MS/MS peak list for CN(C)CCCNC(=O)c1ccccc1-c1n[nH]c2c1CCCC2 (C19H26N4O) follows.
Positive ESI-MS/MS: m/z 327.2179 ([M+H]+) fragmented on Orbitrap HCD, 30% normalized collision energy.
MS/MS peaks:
(327.217,10), (282.160,37), (225.102,100), (103.123,38), (86.096,15), (86.060,3), (84.080,2), (58.065,4)
